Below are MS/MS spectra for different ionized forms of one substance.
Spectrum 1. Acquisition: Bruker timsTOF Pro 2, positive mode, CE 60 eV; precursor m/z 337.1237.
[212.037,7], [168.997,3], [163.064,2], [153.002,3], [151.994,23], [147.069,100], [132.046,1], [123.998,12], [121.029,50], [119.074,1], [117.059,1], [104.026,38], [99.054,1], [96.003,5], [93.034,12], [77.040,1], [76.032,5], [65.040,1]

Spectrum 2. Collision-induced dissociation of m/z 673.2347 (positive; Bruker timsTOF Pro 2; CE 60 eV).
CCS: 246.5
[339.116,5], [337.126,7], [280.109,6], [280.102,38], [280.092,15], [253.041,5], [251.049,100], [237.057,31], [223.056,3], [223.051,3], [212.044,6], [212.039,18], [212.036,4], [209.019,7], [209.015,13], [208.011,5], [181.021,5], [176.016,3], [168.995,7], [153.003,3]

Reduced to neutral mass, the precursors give 336.1164 from 337.1237 as [M+H]+, 336.1137 from 673.2347 as [2M+H]+.
- Formula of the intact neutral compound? C16H20N2O4S
- Fragment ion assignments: from the [2M+H]+ precursor, 251.049 C11H11N2O3S+, 237.057 C12H13O3S+, 212.036 C9H10NO3S+, 168.995 C7H5O3S+
- Predicted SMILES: O=C1CN(C(=O)c2ccc(S(=O)(=O)C3CCCC3)cc2)CCN1
